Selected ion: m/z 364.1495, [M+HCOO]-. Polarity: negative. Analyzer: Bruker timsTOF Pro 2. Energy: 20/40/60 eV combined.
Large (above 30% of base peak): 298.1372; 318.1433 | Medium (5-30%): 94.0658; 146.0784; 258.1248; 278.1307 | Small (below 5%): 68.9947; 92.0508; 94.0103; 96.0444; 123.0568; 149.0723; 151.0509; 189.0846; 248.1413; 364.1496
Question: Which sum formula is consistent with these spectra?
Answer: C14H20F3N3O2
Question: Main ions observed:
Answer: 318.1433 C14H19F3N3O2-; 298.1372 C14H18F2N3O2-; 278.1307 C14H17FN3O2-; 258.1248 C14H16N3O2-; 189.0846 C8H11F2N2O-; 146.0784 C7H10F2N-; 123.0568 C6H7N2O-; 94.0658 C6H8N-
Question: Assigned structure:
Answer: Cc1noc(C)c1CNC(=O)NC(C1CCCC1)C(F)(F)F
